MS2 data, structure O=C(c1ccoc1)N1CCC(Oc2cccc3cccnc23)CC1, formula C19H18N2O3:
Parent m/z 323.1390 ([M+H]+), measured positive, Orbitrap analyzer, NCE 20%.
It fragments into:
ProductMz	95.0127	124.0391	146.0599	178.0862	323.1387
height	15	3	9	90	100
ann	C5H3O2+	C6H6NO2+	C9H8NO+	C10H12NO2+	C19H19N2O3+
